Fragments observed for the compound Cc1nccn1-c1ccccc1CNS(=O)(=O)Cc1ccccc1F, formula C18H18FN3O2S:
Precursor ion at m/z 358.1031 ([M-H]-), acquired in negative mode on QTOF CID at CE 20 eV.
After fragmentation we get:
| m/z | I | label |
| --- | --- | --- |
| 290.1303 | 1000 |  |
| 358.1028 | 648 | C18H17FN3O2S- |
| 116.0502 | 124 |  |
| 157.0773 | 104 | C10H9N2- |
| 81.0472 | 37 |  |
CCS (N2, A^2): 187.2
